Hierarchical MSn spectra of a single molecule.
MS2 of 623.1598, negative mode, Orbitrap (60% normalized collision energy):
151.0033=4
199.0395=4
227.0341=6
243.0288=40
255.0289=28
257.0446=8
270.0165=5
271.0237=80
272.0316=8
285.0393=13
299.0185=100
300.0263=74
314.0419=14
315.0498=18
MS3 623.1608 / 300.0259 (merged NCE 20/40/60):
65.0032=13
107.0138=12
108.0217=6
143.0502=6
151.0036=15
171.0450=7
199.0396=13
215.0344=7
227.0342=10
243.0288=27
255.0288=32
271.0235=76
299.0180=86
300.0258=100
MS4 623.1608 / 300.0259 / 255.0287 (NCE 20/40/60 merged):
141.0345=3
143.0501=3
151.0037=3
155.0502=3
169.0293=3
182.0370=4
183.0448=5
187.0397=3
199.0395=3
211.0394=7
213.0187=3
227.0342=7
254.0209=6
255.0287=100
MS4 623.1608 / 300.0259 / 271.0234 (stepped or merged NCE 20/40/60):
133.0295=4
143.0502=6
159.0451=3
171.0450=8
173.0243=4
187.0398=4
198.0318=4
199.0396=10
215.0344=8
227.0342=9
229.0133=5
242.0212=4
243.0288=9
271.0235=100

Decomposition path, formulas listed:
C28H31O16-, minus C13H23O9 gives C15H8O7-, minus CHO2 gives C14H7O5-
C28H31O16-, minus C13H23O9 gives C15H8O7-, minus CHO gives C14H7O6-
Question: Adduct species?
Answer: [M-H]-
Question: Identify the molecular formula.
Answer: C28H32O16
Question: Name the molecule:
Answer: Narcissoside
Question: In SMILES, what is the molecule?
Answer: COc1cc(-c2oc3cc(O)cc(O)c3c(=O)c2OC2OC(COC3OC(C)C(O)C(O)C3O)C(O)C(O)C2O)ccc1O
Question: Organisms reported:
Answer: Calendula officinalis, Ginkgo biloba, Artemisia capillaris and 44 more
